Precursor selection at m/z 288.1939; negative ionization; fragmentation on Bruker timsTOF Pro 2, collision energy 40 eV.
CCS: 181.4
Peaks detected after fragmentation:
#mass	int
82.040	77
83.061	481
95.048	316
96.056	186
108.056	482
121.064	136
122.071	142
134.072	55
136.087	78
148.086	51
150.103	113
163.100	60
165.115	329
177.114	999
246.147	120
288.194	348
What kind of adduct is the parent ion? [M-H]-
Empirical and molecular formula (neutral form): C14H23N7
Enter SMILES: CCCn1ncnc1CN1CCCCC1c1n[nH]c(C)n1
Identity: 2-(5-methyl-1H-1,2,4-triazol-3-yl)-1-[(1-propyl-1H-1,2,4-triazol-5-yl)methyl]piperidine
